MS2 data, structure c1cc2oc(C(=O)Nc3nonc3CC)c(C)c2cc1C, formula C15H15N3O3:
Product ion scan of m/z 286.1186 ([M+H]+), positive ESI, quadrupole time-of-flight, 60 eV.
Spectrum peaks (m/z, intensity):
strong (>30%): 91.0550 115.0548 117.0705
medium (5-30%): 102.0472 127.0549 128.0629 145.0653 173.0606
weak (<5%): 89.0394 103.0547 119.0868 172.0760
